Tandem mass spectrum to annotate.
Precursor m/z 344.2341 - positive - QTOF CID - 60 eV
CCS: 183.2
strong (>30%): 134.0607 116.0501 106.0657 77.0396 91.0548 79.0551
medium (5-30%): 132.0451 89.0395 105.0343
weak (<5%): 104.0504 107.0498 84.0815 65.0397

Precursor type [M+H]+; M(neutral) = 344.2341 - 1.0073 = 343.2268 Da.
The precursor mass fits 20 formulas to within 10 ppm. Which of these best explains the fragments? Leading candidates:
C18H34NO3P -2.4 ppm, 54%
C20H29N3O2 +2.5 ppm, 77%
C15H30ClN7 +5.0 ppm, 32%
C13H26FN9O +7.0 ppm, 55%
C25H29N -9.3 ppm, 51%
We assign C20H29N3O2, which fits the MS/MS peaks best (+2.5 ppm; RDBE = 8).
Subformula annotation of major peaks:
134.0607 C8H8NO+, loss of C12H22N2O
132.0451 C8H6NO+, loss of C12H24N2O
116.0501 C8H6N+, loss of C12H24N2O2
106.0657 C7H8N+, loss of C13H22N2O2
91.0548 C7H7+, loss of C13H23N3O2
79.0551 C6H7+, loss of C14H23N3O2
77.0396 C6H5+, loss of C14H25N3O2; phenyl
Give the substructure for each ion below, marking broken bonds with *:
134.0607 *C(=O)c1ccccc1NC
132.0451 *C(=O)c1ccccc1NC
106.0657 *c1ccccc1NC
79.0551 *c1ccccc1*
With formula C20H29N3O2, the structure that explains the spectrum is CNc1ccccc1C(=O)N1CCC(NC(=O)CC2CCCC2)CC1.
